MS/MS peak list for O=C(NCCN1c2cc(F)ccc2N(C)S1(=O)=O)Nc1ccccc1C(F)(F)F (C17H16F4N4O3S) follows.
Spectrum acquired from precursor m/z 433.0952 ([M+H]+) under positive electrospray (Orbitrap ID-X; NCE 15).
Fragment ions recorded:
142.047  43 (C7H6F2N+); 153.082  51 (C8H10FN2+); 162.053  999 (C7H7F3N+); 165.083  36 (C9H10FN2+); 192.093  87 (C10H11FN3+); 208.088  178 (C10H11FN3O+); 246.071  100; 272.050  45 (C10H11FN3O3S+); 433.095  42 (C17H17F4N4O3S+)
